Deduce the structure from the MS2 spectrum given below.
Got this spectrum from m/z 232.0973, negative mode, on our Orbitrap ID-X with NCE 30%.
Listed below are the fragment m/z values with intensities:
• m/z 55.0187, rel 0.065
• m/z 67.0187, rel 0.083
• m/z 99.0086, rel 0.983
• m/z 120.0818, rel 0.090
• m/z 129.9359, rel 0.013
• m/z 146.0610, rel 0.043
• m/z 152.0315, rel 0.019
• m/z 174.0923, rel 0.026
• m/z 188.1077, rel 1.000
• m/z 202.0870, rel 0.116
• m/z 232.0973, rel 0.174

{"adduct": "[M-H]-", "formula": "C13H15NO3", "smiles": "Cc1ccc(N2CC(C(=O)O)CC2=O)cc1C"}
